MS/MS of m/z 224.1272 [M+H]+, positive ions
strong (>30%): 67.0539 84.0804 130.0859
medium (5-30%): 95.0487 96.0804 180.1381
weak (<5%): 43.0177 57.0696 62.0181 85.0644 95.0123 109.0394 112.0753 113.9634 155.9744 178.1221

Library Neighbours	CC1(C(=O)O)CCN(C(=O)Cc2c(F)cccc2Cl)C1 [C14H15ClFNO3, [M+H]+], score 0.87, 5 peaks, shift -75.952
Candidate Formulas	C7H18ClN5O (-0.3 ppm), C6H18N5O2P (+0.5 ppm), C10H19F2NS (-3.2 ppm), C12H17NO3 (-4.1 ppm)
Formula	C12H17NO3
Fragments	180.1381 C11H18NO+, 130.0859 C6H12NO2+, 96.0804 C6H10N+, 84.0804 C5H10N+, 67.0539 C5H7+
Rdbe	5
Instrument	Orbitrap ID-X
Collision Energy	NCE 30
